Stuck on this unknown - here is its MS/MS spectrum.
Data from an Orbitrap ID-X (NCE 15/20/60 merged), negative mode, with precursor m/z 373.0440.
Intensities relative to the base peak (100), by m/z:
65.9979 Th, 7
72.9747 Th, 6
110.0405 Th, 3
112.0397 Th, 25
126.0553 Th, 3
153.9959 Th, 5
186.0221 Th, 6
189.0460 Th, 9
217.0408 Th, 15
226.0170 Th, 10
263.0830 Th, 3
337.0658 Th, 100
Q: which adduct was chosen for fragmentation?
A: [M+Cl]-
Q: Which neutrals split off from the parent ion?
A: ClH (hydrogen chloride) to 337.0658
Q: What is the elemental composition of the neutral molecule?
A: C15H15FN2O4S
Q: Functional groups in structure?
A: ester; amide; lactam; thioether; benzene ring; aryl fluoride
Q: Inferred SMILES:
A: CCOC(=O)C=C1SCC(=O)N1CC(=O)Nc1cccc(F)c1
